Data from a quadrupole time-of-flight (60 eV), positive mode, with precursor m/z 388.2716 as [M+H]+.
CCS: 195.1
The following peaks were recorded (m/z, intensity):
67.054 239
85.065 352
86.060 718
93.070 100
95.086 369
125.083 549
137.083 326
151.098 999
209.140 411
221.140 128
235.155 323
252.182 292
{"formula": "C21H33N5O2", "smiles": "CC(=O)N1CCN(c2nnc(C3CC3)n2CC2CCCO2)CC12CCCCC2"}
